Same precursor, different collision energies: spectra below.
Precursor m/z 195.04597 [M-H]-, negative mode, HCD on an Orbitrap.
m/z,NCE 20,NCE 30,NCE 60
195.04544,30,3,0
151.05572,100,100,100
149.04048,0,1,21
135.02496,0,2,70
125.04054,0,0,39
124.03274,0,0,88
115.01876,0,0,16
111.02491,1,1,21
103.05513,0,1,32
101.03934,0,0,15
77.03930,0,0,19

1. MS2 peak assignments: 151.05572 C9H8FO-; 149.04048 C9H6FO-; 135.02496 C8H4FO-; 125.04054 C7H6FO-; 124.03274 C7H5FO-; 115.01876 C8H3O-; 111.02491 C6H4FO-; 103.05513 C8H7-
2. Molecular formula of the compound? C10H9FO3
3. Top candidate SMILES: C(=O)(O)C1CCc2cc(F)ccc2O1
